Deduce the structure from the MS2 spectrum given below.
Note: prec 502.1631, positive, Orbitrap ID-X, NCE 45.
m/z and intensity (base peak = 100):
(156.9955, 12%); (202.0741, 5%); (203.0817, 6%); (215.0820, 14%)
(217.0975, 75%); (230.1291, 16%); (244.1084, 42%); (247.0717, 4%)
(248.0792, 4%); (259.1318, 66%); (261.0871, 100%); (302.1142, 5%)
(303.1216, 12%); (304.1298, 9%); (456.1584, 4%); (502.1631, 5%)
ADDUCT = [M+H]+
NEUTRAL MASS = 501.1570
PRECURSOR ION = C24H28N3O7S+
FRAGMENTS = 304.1298 C15H18N3O4+, 261.0871 C13H13N2O4+, 244.1084 C13H14N3O2+, 230.1291 C13H16N3O+, 217.0975 C12H13N2O2+, 215.0820 C12H11N2O2+, 203.0817 C11H11N2O2+, 156.9955 C6H5O3S+
FORMULA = C24H27N3O7S
RDBE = 13
GROUPS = carboxylic acid, aniline nitrogen, sulfonamide, benzene ring, piperazine
SMILES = CC(C)Oc1ccc(S(=O)(=O)N2CCN(c3ccc(-c4ncco4)c(OCC(=O)O)c3)CC2)cc1
NAME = Asapiprant
